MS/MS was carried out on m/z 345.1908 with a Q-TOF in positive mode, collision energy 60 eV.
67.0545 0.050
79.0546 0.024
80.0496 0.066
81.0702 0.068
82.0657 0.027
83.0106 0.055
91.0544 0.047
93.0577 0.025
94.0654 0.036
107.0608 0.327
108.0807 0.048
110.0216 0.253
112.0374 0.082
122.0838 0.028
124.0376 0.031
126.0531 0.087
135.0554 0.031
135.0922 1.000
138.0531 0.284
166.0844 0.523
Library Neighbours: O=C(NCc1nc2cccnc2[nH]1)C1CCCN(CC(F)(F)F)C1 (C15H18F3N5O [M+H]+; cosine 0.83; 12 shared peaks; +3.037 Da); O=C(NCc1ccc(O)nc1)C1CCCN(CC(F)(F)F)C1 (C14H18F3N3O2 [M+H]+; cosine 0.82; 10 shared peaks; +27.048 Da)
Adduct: [M+H]+
Neutral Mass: 344.1824
Candidate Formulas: C18H32O2S2 (-2.5 ppm), C16H26F2N4S (-3.2 ppm), C16H23F3N4O (+3.3 ppm), C11H24N10OS (-5.8 ppm), C15H31ClF2N2S (-8.5 ppm); 43 CHNOPSFCl formulas within 10 ppm
Formula: C16H23F3N4O
Fragments: 166.0844 C7H11F3N+, 138.0531 C5H7F3N+, 135.0922 C8H11N2+, 126.0531 C4H7F3N+, 112.0374 C3H5F3N+, 110.0216 C3H3F3N+, 107.0608 C6H7N2+, 81.0702 C6H9+
Smiles: O=C(NCc1[nH]nc2c1CCCC2)C1CCCN(CC(F)(F)F)C1
